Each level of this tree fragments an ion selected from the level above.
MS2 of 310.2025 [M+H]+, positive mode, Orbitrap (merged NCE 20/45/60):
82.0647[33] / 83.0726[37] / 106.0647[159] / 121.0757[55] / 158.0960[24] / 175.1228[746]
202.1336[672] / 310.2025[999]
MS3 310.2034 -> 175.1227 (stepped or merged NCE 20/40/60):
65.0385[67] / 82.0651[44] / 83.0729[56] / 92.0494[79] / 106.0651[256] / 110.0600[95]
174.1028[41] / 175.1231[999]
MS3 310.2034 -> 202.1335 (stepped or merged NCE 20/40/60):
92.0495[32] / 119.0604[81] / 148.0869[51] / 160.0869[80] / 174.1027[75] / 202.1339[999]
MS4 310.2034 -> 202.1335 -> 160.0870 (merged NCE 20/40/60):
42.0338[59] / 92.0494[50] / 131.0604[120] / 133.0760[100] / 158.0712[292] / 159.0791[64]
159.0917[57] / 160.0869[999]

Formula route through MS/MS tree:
C18H24N5+ -(C7H9N3)-> C11H15N2+
C18H24N5+ -(C6H8N2)-> C12H16N3+ -(C3H6)-> C9H10N3+
Question: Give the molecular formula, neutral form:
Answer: C18H23N5
Question: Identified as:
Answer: N-{5H,6H,7H-CYCLOPENTA[D]PYRIMIDIN-4-YL}-1-[(PYRIDIN-2-YL)METHYL]PIPERIDIN-3-AMINE
Question: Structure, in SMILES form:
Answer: c1ccc(CN2CCCC(Nc3ncnc4c3CCC4)C2)nc1
